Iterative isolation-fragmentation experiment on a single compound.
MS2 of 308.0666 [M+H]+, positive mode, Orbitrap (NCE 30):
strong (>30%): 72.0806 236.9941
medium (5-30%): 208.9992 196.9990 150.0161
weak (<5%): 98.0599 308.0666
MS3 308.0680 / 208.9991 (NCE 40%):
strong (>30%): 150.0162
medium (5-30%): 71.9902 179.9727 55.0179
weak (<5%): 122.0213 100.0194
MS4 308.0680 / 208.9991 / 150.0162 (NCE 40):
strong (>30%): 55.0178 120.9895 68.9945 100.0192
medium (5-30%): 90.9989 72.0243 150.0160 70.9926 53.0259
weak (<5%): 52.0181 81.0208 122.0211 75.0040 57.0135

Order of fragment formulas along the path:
C11H13F3N3O2S+, minus C5H9NO gives C6H4F3N2OS+, minus CHNS gives C5H3F3NO+
Q: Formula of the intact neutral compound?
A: C11H12F3N3O2S
Q: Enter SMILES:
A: O=C(CSc1nc(=O)cc(C(F)(F)F)[nH]1)N1CCCC1
